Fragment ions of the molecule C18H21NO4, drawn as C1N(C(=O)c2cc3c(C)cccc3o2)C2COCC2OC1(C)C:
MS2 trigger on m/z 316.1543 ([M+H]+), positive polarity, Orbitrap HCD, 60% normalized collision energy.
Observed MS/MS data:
|Mass|int|Annotation|
|:-:|:-:|:-:|
|103.0541|305|C8H7+|
|145.0648|102||
|159.0441|1000|C10H7O2+|
